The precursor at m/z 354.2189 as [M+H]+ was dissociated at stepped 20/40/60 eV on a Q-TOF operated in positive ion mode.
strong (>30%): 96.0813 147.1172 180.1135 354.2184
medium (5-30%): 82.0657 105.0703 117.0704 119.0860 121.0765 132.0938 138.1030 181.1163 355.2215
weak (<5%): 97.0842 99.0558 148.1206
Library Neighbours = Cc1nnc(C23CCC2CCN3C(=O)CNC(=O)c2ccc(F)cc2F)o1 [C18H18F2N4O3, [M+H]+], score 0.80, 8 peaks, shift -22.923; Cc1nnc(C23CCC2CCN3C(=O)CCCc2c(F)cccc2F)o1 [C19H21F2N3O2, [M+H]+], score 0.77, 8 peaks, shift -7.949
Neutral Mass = 353.2103
Formula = C21H27N3O2
Smiles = Cc1nnc(C23CCC2CCN3C(=O)Cc2ccc(C(C)(C)C)cc2)o1
